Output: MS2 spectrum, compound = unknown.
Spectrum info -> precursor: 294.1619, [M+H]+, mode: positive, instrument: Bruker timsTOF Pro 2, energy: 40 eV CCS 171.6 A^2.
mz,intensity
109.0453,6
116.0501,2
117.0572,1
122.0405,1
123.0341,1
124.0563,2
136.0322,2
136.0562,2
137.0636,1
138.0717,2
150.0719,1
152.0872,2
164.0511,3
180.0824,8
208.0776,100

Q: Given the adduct [M+H]+, what is the neutral mass? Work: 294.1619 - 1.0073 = 293.1546 Da.
Tolerance 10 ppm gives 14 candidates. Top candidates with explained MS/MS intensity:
C15H20FN3O2 +2.3 ppm, 97%
C10H21ClFN7 +5.2 ppm, 74%
C8H17F2N9O +7.5 ppm, 20%
Consensus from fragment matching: C15H20FN3O2 (+2.3 ppm error, RDBE 7).
Annotated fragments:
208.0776 C11H11FNO2+, loss of C4H10N2
180.0824 C10H11FNO+, loss of C5H10N2O
109.0453 C7H6F+, loss of C8H15N3O2; fluorobenzyl
Answer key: 4-[2-fluoro-4-(piperazine-1-carbonyl)phenyl]morpholine (C15H20FN3O2); SMILES O=C(c1ccc(N2CCOCC2)c(F)c1)N1CCNCC1
